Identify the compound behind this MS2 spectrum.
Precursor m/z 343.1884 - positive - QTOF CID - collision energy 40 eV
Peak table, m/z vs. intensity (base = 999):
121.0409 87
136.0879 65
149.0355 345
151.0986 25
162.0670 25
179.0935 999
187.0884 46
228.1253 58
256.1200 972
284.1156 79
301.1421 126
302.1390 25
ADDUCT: [M+H]+
FRAGMENTS: 301.1421 C14H17N6O2+; 256.1200 C13H14N5O+; 179.0935 C8H11N4O+; 149.0355 C7H5N2O2+; 121.0409 C6H5N2O+
NEUTRAL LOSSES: C3H6 (propene) to 301.1421
FORMULA: C17H22N6O2
GROUPS: amide, pyridine, piperidine
SMILES: c1cc(C(N)=O)ncc1C(=O)N1CCCC(c2nncn2C(C)C)C1
